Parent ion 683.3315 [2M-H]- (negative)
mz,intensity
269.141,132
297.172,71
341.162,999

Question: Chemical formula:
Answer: C18H22N4O3
Question: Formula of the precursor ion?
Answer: C36H43N8O6-
Question: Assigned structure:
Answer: N(C(=O)c1cccc(C(=O)O)c1)c1ccnn1C1CCN(CC)CC1
Question: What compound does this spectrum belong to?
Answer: 3-{[1-(1-ethylpiperidin-4-yl)-1H-pyrazol-5-yl]carbamoyl}benzoic acid
Question: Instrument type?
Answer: Bruker timsTOF Pro 2
Question: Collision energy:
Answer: 40 eV
Question: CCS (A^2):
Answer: 260.2
